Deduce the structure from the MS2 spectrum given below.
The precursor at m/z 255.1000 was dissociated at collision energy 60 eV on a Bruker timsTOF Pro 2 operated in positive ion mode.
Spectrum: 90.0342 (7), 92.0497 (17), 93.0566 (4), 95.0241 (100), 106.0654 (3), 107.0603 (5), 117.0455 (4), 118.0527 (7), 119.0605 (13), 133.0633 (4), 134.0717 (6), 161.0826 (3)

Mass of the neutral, [M+H]+ basis: 255.1000 - 1.0073 = 254.0927 Da
Exam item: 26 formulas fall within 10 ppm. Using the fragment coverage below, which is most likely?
C9H11FN6O2 -0.1 ppm, 100%
C10H15N4O2P -2.1 ppm, 100%
C12H10N6O +4.4 ppm, 100%
Tie-break: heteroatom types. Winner C12H10N6O (+4.4 ppm, RDBE 11); runner-up C9H11FN6O2 needs more element kinds.
Diagnostic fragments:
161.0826 C8H9N4+, loss of C4H2N2O
95.0241 C4H3N2O+, loss of C8H8N4
92.0497 C6H6N+, loss of C6H5N5O
90.0342 C6H4N+, loss of C6H7N5O
Match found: C12H10N6O / O=C(Nc1cccc(-c2nnc[nH]2)c1)c1cn[nH]c1
